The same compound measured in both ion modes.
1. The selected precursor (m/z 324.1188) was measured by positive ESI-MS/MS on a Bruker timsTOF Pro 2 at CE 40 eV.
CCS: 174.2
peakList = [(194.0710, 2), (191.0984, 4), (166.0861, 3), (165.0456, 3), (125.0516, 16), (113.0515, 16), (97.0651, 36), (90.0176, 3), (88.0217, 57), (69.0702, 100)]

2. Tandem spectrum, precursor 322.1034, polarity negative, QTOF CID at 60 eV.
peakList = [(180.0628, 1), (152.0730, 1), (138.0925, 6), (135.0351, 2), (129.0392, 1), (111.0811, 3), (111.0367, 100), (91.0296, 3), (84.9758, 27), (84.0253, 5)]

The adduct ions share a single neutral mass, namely 323.1115 from 324.1188 as [M+H]+; 323.1107 from 322.1034 as [M-H]-.
FORMULA	C15H18FN3O2S
FRAGMENTS	from the [M+H]+ precursor, 125.0516 C6H6FN2+, 113.0515 C5H6FN2+, 97.0651 C6H9O+, 88.0217 C3H6NS+, 69.0702 C5H9+
SMILES	O=C(Nc1ccc(F)cn1)C1CSCN1C(=O)C1CCCC1
NAME	3-cyclopentanecarbonyl-N-(5-fluoropyridin-2-yl)-1,3-thiazolidine-4-carboxamide
